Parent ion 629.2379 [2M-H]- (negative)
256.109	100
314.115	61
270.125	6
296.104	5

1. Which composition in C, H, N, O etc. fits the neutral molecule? C16H17N3O4
2. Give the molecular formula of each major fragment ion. 314.115 C16H16N3O4-; 270.125 C15H16N3O2-; 256.109 C14H14N3O2-
3. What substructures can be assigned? carboxylic acid, amide, benzene ring, pyrazole
4. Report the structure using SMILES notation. Cc1c(C2CC2)n[nH]c1NC(=O)c1cccc(OCC(=O)O)c1
5. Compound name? 2-{3-[(3-cyclopropyl-4-methyl-1H-pyrazol-5-yl)carbamoyl]phenoxy}acetic acid
6. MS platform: Bruker timsTOF Pro 2
7. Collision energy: 40 eV
8. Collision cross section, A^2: 240.6
